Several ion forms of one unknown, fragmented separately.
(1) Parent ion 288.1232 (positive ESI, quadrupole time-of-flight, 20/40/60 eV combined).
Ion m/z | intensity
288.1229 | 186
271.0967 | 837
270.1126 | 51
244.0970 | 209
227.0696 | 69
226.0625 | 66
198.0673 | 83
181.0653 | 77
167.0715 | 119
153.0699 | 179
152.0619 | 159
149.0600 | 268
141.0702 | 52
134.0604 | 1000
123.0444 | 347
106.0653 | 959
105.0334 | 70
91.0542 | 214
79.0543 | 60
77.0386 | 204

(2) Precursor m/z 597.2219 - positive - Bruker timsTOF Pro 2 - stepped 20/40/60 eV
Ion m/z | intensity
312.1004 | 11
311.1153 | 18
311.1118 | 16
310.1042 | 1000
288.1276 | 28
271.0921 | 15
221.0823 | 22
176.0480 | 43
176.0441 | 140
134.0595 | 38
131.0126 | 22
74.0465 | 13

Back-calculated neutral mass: 287.1159 from 288.1232 as [M+H]+, 287.1163 from 597.2219 as [2M+Na]+.
1. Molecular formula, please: C16H17NO4
2. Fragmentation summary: from the [M+H]+ precursor, 271.0967 C16H15O4+; 149.0600 C9H9O2+; 134.0604 C8H8NO+; 123.0444 C7H7O2+; 106.0653 C7H8N+
3. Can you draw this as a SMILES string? NC(=O)c1ccc(COc2ccccc2OCCO)cc1
